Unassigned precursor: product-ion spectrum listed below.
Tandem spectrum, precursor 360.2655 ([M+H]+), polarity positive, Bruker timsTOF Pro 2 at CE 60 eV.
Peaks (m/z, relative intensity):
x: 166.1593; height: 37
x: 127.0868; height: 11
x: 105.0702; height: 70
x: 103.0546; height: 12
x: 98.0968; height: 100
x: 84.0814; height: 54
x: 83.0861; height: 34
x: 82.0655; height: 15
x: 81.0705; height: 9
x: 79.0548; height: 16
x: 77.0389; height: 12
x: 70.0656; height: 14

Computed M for [M+H]+: 360.2655 - 1.0073 = 359.2582
Formula: C21H33N3O2, +2.6 ppm, RDBE 7 (one of 14 candidates at 10 ppm).
Candidate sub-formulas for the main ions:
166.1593 C11H20N+, loss of C10H14N2O2
105.0702 C8H9+, loss of C13H25N3O2
98.0968 C6H12N+, loss of C15H22N2O2
84.0814 C5H10N+, loss of C16H24N2O2; tetrahydropyridinium (piperidine type)
83.0861 C6H11+, loss of C15H23N3O2
The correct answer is 1-[1-(cyclopentylmethyl)piperidin-4-yl]-3-{[3-(methoxymethyl)phenyl]methyl}urea, C21H33N3O2, SMILES COCc1cccc(CNC(=O)NC2CCN(CC3CCCC3)CC2)c1.
